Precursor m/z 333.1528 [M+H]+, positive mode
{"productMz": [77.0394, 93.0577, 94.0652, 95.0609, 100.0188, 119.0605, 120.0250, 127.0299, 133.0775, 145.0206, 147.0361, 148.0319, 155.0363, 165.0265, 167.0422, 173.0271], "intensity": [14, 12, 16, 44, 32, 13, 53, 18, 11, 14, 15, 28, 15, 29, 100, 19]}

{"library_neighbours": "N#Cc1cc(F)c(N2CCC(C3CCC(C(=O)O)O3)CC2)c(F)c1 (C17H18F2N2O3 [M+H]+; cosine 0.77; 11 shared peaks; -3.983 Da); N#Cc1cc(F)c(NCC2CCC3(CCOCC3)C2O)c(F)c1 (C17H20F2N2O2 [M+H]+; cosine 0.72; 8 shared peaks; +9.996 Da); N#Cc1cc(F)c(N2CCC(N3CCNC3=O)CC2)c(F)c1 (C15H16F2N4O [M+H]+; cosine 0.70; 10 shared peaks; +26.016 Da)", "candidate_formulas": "C14H19F3N4O2 (-1.5 ppm), C17H18F2N4O (+2.0 ppm), C14H25ClN4OS (+5.3 ppm), C13H25N4O2PS (+5.8 ppm); 51 CHNOPSFCl formulas within 10 ppm", "formula": "C17H18F2N4O", "rdbe": "10", "smiles": "COCC1CN(c2c(F)cc(C#N)cc2F)CC1c1cnn(C)c1", "name": "3,5-difluoro-4-[(3S,4R)-3-(methoxymethyl)-4-(1-methyl-1H-pyrazol-4-yl)pyrrolidin-1-yl]benzonitrile", "instrument": "Bruker timsTOF Pro 2", "collision_energy": "60 eV", "ccs": "184.6"}
